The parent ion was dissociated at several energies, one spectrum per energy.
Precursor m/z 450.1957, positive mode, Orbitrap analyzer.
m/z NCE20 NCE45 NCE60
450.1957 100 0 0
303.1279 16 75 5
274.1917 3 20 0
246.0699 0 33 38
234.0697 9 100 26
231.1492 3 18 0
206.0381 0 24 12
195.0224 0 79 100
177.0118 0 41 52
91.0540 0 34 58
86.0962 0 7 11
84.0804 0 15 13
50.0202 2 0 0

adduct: [M+H]+
fragments: 303.1279 C15H19N4OS+; 274.1917 C16H24N3O+; 246.0699 C12H12N3OS+; 234.0697 C11H12N3OS+; 231.1492 C14H19N2O+; 206.0381 C9H8N3OS+; 177.0118 C8H5N2OS+; 91.0540 C7H7+
formula: C24H27N5O2S
smiles: O=C(c1cc(-c2cccs2)[nH]n1)N1CCCN(C2CCN(Cc3ccccc3)C2=O)CC1
name: 1-BENZYL-3-{4-[3-(THIOPHEN-2-YL)-1H-PYRAZOLE-5-CARBONYL]-1,4-DIAZEPAN-1-YL}PYRROLIDIN-2-ONE
